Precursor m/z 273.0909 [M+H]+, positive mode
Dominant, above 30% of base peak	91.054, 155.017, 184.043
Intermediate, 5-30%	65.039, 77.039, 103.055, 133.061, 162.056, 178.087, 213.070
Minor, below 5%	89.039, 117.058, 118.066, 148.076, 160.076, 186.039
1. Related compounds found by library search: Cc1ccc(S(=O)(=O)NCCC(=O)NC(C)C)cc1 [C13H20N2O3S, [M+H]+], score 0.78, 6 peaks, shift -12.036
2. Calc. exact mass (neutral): 272.0831
3. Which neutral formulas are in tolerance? C9H10F2N6O2 (+1.1 ppm), C11H16N2O4S (+2.0 ppm), C9H18FO6P (+4.1 ppm); 38 CHNOPSFCl formulas within 10 ppm
4. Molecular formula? C11H16N2O4S
5. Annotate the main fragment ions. 213.070 C9H13N2O2S+; 184.043 C8H10NO2S+; 178.087 C10H12NO2+; 155.017 C7H7O2S+; 91.054 C7H7+
6. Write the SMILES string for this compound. CNS(=O)(=O)c1cccc(CNC(=O)COC)c1
7. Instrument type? Bruker timsTOF Pro 2
8. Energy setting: stepped 20/40/60 eV
9. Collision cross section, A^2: 161.1
